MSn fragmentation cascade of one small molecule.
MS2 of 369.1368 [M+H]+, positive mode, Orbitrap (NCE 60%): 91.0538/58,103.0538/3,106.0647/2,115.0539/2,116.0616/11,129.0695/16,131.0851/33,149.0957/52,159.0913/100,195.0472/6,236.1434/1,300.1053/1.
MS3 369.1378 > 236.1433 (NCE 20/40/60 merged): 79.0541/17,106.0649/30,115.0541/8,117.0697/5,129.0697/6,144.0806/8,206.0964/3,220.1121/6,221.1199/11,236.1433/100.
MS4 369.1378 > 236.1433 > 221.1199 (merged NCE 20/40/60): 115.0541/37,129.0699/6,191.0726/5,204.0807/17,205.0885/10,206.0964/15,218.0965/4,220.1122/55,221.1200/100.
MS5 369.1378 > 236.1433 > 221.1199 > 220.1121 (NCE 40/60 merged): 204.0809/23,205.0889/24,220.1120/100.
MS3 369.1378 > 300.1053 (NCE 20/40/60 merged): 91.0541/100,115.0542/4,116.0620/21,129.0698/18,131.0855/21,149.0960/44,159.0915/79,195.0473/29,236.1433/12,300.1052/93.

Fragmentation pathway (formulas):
C19H21N4O2S+ -(C2H3N3)-> C17H18NO2S+
Q: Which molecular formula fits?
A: C19H20N4O2S
Q: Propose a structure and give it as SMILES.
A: C1CCc2cc(S(=O)(=O)Nc3ccc(Cn4cncn4)cc3)ccc2C1
Q: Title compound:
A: N-{4-[(1H-1,2,4-TRIAZOL-1-YL)METHYL]PHENYL}-5,6,7,8-TETRAHYDRONAPHTHALENE-2-SULFONAMIDE
